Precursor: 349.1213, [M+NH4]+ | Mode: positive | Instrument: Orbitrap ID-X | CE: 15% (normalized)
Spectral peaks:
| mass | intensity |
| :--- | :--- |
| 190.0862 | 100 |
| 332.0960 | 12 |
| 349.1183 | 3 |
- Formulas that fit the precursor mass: C15H19F2NOS2 (-0.4 ppm), C17H17NO4S (-1.1 ppm), C11H18N5O3PS (+2.0 ppm), C10H20ClFN3O4P (+3.2 ppm), C9H17Cl2F2N7 (-4.8 ppm); 34 CHNOPSFCl formulas within 5 ppm
- Elemental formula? C17H17NO4S
- Proposed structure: CCC(=O)Nc1cc(C(=O)OCC(=O)c2cccs2)ccc1C
